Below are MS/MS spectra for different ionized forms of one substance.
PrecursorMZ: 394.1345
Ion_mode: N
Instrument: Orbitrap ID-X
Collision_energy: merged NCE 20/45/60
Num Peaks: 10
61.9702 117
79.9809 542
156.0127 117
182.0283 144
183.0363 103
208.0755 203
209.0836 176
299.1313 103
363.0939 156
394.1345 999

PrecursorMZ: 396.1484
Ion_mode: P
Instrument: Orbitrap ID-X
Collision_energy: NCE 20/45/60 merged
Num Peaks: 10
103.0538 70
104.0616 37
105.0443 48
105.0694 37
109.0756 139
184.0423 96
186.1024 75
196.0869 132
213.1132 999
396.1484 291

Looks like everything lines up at 395.1418 from 394.1345 as [M-H]-, 395.1411 from 396.1484 as [M+H]+ neutral.
formula	C20H21N5O2S
fragments	from the [M-H]- precursor, 363.0939 C19H15N4O2S-, 209.0836 C12H9N4-, 182.0283 C8H8NO2S-, 156.0127 C6H6NO2S-, 79.9809 H2NO2S-
smiles	CC(Nc1nc(-c2cccnc2)nc2c1CCC2)c1cccc(S(N)(=O)=O)c1
